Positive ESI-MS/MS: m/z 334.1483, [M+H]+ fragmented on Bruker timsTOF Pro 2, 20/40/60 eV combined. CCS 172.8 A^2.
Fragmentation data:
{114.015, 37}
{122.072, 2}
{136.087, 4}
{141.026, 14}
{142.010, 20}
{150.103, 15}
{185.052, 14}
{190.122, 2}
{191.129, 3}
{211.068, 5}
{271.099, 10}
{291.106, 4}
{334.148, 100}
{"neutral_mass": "333.1401", "precursor_ion": "C16H18F2N5O+", "fragments": "185.052 C8H7F2N2O+; 150.103 C8H12N3+; 142.010 C6H2F2NO+; 141.026 C6H3F2N2+; 114.015 C5H2F2N+", "formula": "C16H17F2N5O", "rdbe": "10", "groups": "amide, aniline nitrogen, pyridine, piperazine, pyrazole, aryl fluoride", "smiles": "O=C(c1ncc(F)cc1F)N1CCN(c2cc(C3CC3)n[nH]2)CC1"}
